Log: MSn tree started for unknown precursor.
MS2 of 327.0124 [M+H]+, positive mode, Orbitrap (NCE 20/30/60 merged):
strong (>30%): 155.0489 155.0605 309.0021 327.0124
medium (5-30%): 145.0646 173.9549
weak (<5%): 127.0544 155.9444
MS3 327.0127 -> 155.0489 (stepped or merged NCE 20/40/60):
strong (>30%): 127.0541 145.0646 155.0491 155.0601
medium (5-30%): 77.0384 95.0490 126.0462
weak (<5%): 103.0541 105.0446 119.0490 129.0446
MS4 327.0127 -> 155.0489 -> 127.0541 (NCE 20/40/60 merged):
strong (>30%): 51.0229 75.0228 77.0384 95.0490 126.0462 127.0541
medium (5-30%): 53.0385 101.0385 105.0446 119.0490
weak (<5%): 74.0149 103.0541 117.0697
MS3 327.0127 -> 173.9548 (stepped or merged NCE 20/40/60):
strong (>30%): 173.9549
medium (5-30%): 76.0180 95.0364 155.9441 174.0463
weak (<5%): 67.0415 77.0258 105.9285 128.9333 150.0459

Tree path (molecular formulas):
C16H12BrN2O+ -(C5H5BrN2)-> C11H7O+ -(CO)-> C10H7+
1. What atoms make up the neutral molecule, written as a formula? C16H11BrN2O
2. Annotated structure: c1cc(Br)cnc1NC(=O)c1ccc2ccccc2c1
3. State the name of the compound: N-(5-bromopyridin-2-yl)naphthalene-2-carboxamide
